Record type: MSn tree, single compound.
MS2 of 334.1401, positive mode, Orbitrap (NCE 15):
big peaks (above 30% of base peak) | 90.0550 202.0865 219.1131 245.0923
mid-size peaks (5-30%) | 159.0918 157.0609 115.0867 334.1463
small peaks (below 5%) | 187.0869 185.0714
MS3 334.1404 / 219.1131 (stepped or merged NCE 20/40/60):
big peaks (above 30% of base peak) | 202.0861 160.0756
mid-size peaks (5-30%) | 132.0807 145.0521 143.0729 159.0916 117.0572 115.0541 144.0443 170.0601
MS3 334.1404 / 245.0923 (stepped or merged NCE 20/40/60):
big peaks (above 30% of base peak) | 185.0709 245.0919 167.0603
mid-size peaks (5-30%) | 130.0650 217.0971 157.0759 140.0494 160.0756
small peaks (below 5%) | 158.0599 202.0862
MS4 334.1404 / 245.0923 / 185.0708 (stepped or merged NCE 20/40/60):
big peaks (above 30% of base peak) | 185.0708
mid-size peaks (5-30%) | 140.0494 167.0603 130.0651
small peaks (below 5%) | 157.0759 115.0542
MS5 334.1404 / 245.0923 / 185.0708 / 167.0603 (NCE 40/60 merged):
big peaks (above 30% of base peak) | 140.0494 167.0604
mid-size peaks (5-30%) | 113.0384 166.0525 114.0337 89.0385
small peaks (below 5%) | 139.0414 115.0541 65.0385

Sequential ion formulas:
C16H20N3O5+, minus C4H5NO3 gives C12H15N2O2+
C16H20N3O5+, minus C3H7NO2 gives C13H13N2O3+, minus C2H4O2 gives C11H9N2O+, minus H2O gives C11H7N2+
Which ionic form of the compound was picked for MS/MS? [M+H]+
MolecularFormula: C16H19N3O5
Can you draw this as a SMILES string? COC(=O)CNC(=O)NC(Cc1c[nH]c2ccccc12)C(=O)OC
